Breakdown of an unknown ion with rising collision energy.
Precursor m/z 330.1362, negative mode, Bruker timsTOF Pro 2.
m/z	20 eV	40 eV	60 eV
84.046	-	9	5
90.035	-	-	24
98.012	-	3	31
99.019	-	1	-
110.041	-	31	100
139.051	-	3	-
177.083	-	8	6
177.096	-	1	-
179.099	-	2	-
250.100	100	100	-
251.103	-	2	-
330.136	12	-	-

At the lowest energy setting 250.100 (C12H13FN3O2-) is the base peak; at the highest, 110.041 (C6H5FN-) is.
adduct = [M-H]-
fragments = 250.100 C12H13FN3O2-; 110.041 C6H5FN-; 90.035 C6H4N-
formula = C16H18FN5O2
name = 1-[1-(3-fluorophenyl)-2-oxopiperidin-3-yl]-3-[(1H-pyrazol-3-yl)methyl]urea
smiles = O=C(NCc1cc[nH]n1)NC1CCCN(c2cccc(F)c2)C1=O
